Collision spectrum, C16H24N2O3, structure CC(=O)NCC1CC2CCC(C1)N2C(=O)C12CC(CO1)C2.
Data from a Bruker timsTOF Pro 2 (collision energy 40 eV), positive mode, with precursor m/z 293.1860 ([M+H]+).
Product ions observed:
mz,intensity
79.054,15
83.049,97
107.086,17
111.044,12
124.113,100
293.186,6
Ion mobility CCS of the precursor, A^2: 165.7
